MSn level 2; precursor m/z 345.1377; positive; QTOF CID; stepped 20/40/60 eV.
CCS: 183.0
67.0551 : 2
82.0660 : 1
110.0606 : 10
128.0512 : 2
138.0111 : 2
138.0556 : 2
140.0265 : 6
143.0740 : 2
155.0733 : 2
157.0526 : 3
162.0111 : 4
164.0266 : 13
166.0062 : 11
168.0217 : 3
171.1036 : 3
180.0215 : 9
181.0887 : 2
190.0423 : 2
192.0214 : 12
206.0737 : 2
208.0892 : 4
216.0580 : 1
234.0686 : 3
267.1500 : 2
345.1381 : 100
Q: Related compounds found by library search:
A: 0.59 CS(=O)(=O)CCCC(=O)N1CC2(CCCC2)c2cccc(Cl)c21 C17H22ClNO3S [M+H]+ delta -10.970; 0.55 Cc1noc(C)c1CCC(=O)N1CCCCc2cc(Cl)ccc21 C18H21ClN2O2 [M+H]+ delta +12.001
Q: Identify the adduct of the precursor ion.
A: [M+H]+
Q: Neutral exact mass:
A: 344.1292
Q: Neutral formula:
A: C19H21ClN2O2
Q: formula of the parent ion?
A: C19H22ClN2O2+
Q: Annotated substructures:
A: amide; benzene ring; aryl chloride
Q: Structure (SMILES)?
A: Cc1noc(C)c1CC(=O)N1CC2(CCCC2)c2cccc(Cl)c21
